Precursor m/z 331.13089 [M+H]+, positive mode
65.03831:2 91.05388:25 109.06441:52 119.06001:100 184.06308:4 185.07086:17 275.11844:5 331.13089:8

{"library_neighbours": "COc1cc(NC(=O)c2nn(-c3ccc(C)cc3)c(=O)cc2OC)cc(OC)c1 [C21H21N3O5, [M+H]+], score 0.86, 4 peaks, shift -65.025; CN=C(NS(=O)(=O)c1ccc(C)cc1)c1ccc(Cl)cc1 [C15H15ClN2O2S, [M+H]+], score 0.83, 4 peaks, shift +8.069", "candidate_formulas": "C18H14N6O (+2.1 ppm), C10H15F5N6O (+2.6 ppm), C16H19N4O2P (-2.9 ppm), C12H24F2N2O2S2 (-3.4 ppm); 34 CHNOPSFCl formulas within 5 ppm", "formula": "C18H14N6O", "precursor_ion": "C18H15N6O+", "fragments": "91.05388 C7H7+", "smiles": "Cc1ccc(-n2nnc(C(=O)Nc3cccc4ncccc34)n2)cc1", "instrument": "Orbitrap ID-X", "collision_energy": "NCE 20%"}
